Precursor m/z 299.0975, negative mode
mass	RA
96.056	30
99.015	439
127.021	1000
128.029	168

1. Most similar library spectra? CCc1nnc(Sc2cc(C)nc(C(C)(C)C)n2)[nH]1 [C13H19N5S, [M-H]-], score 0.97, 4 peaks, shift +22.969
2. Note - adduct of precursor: [M-H]-
3. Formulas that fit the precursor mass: C16H22Cl2O (0.0 ppm), C15H16N4OS (+1.0 ppm), C10H16F4N4S (+5.3 ppm), C11H24O5S2 (-5.8 ppm); 41 CHNOPSFCl formulas within 10 ppm
4. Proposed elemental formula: C15H16N4OS
5. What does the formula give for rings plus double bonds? 10
6. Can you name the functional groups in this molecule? thioether, benzene ring
7. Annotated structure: c1cccc(-c2cnc(C(C)Sc3nnc(CC)[nH]3)o2)c1
8. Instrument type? Bruker timsTOF Pro 2
9. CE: 40 eV
10. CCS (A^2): 171.6
